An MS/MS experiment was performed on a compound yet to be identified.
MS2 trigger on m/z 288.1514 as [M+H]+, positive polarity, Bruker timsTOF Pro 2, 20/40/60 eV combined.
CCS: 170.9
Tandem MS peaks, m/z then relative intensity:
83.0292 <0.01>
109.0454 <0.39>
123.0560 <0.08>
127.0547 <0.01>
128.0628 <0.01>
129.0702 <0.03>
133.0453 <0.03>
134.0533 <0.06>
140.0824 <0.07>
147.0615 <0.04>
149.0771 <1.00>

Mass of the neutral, [M+H]+ basis: 288.1514 - 1.0073 = 287.1441 Da
Formula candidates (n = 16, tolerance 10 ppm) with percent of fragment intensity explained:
C13H19F2N3O2 -1.4 ppm, 94%
C16H18FN3O +2.6 ppm, 100%
C9H15F2N9 +7.9 ppm, 91%
C13H22FN3OS -9.2 ppm, 94%
The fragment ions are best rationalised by C16H18FN3O (delta +2.6 ppm, RDBE 9).
Which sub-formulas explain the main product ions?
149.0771 C10H10F+, loss of C6H9N3O
140.0824 C6H10N3O+, loss of C10H9F
134.0533 C9H7F+, loss of C7H12N3O
123.0560 C6H7N2O+, loss of C10H12FN
109.0454 C7H6F+, loss of C9H13N3O; fluorobenzyl
Suggested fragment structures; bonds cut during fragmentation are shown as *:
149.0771 *C1CCCc2cc(F)ccc21
140.0824 *NC(=O)CCn1cccn1
134.0533 *CCCc1cc(F)ccc1*
123.0560 *C(=O)CCn1cccn1
Spectrum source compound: O=C(CCn1cccn1)NC1CCCc2cc(F)ccc21, C16H18FN3O.
Can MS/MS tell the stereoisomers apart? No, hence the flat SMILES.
